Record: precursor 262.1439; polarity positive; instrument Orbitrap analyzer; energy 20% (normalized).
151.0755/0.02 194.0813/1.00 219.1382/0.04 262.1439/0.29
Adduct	[M+H]+
Formula	C15H19NO3
Fragments	219.1382 C14H19O2+; 194.0813 C10H12NO3+
Rdbe	7
Np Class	Alkaloids / Pseudoalkaloids
Name	Zinnimidine
Smiles	C1NC(=O)c2cc(OCC=C(C)C)c(C)c(OC)c21
